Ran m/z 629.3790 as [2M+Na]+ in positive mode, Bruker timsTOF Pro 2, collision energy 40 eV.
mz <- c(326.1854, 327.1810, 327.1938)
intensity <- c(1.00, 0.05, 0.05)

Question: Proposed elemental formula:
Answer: C17H25N3O2
